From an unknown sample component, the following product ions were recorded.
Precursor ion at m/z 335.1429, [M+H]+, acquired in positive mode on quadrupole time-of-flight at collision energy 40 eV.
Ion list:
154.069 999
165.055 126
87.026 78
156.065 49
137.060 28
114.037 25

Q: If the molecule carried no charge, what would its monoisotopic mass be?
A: 334.1351
Q: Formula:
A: C17H22N2O3S
Q: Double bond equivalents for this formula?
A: 8
Q: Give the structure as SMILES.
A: COc1ccc(C(=O)NC(C)(C)c2nc(C)c(C)s2)cc1OC
Q: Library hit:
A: N-[2-(4,5-dimethyl-1,3-thiazol-2-yl)propan-2-yl]-3,4-dimethoxybenzamide
